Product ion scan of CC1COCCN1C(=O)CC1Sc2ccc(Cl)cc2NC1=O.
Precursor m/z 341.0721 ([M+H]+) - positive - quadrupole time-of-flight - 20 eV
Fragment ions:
239.9887;100[C10H7ClNO2S+] 102.0922;25[C5H12NO+] 197.9780;20[C8H5ClNOS+] 341.0728;17[C15H18ClN2O3S+] 221.9781;2[C10H5ClNOS+]
CCS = 177.1
